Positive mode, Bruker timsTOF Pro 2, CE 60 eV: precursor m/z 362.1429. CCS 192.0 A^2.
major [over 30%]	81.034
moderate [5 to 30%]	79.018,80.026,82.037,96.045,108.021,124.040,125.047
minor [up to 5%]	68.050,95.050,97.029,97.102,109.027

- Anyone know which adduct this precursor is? [M+H]+
- Monoisotopic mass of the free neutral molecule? 361.1348
- Formula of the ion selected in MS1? C19H24NO4S+
- Which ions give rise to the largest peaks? 124.040 C6H6NO2+; 108.021 C6H4O2+; 96.045 C5H6NO+; 81.034 C5H5O+; 79.018 C5H3O+
- m/z 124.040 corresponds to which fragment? C6H6NO2+
- What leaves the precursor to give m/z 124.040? C13H18O2S
- What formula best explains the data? C19H23NO4S
- RDBE: 9
- What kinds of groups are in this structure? amide; sulfone; benzene ring; furan
- Which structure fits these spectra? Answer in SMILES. O=C(NC1CCCCCC1)c1ccc(CS(=O)(=O)c2ccccc2)o1
- Give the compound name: 5-[(benzenesulfonyl)methyl]-N-cycloheptylfuran-2-carboxamide
